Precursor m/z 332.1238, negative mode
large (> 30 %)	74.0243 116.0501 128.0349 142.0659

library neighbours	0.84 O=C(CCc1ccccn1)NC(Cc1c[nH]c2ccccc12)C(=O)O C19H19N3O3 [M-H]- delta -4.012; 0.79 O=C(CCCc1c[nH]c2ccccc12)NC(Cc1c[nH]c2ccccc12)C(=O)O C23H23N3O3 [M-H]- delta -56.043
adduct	[M-H]-
formula	C16H19N3O5
fragments	142.0659 C10H8N-, 128.0349 C5H6NO3-, 116.0501 C8H6N-, 74.0243 C2H4NO2-
class	Amino acids, peptides, and analogues
name	Bestim
smiles	NC(CCC(=O)NC(Cc1c[nH]c2ccccc12)C(=O)O)C(=O)O
instrument	Orbitrap ID-X
collision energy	NCE 60
